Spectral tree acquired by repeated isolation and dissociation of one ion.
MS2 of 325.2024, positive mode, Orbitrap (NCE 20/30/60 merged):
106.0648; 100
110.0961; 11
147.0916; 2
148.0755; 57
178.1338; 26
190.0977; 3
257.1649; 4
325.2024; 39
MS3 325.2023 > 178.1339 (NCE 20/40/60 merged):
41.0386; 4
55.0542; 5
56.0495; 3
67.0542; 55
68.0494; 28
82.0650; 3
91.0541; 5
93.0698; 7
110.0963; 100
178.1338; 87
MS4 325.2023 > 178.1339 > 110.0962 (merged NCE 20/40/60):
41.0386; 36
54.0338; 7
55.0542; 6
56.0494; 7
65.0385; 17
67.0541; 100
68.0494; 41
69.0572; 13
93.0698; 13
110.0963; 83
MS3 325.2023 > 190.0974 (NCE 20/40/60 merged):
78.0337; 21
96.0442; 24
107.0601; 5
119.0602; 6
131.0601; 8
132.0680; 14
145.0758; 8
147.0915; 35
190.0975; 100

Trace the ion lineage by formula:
C19H25N4O+ -(C9H9NO)-> C10H16N3+ -(C3H4N2)-> C7H12N+
PRECURSOR_TYPE:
[M+H]+
Which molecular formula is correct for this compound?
C19H24N4O
Molecular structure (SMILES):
CC(=O)Nc1ccc(CN2C3CCC2CC(n2cccn2)C3)cc1
